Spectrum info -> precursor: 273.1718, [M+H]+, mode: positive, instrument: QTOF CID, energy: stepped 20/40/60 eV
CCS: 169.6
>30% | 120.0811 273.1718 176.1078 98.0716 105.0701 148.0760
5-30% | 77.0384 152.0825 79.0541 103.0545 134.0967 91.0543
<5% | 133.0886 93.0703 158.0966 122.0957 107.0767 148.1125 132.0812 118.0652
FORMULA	C15H20N4O
FRAGMENTS	176.1078 C11H14NO+, 152.0825 C7H10N3O+, 148.0760 C9H10NO+, 120.0811 C8H10N+, 105.0701 C8H9+, 103.0545 C8H7+, 98.0716 C4H8N3+, 77.0384 C6H5+
DIAGNOSTIC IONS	77.0384 = phenyl
RDBE	8
SMILES	Cc1ccc(NC(=O)CCn2nc(C)nc2C)c(C)c1
